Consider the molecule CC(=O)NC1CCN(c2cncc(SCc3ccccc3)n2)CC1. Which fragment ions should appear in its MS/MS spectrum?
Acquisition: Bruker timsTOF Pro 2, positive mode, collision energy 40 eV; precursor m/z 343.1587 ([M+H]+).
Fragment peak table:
<5% | 178.0436 [C8H8N3S+] 230.0743 [C12H12N3S+] 284.1230 [C16H18N3S+]
5-30% | 192.0604 [C9H10N3S+] 193.0671
>30% | 91.0547 [C7H7+]
Ion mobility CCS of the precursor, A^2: 177.0
